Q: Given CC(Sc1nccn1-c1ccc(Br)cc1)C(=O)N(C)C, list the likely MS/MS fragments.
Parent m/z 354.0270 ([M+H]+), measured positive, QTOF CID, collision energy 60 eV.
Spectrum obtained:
117.0581(100)|222.9871(69)|280.9758(65)|174.0256(44)|254.9594(41)|144.0691(38)|252.9433(36)|168.0692(30)|201.0489(25)|187.0332(22)|149.0306(13)|154.9496(12)|143.0735(11)|181.9612(11)|202.0573(8)|116.0502(8)
